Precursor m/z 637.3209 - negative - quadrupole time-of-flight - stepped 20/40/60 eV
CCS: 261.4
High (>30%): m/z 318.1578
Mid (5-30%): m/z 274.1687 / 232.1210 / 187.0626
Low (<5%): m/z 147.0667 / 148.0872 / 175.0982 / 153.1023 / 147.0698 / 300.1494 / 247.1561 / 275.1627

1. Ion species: [2M-H]-
2. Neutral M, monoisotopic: 319.1644
3. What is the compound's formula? C15H21N5O3
4. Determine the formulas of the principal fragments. 318.1578 C15H20N5O3-; 274.1687 C14H20N5O-; 232.1210 C11H14N5O-; 187.0626 C9H7N4O-
5. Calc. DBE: 8
6. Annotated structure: CCn1cc(-c2nn(C)cc2C(=O)N(CCC)CC(=O)O)cn1
7. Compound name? 2-(1-{1'-ethyl-1-methyl-1H,1'H-[3,4'-bipyrazol]-4-yl}-N-propylformamido)acetic acid
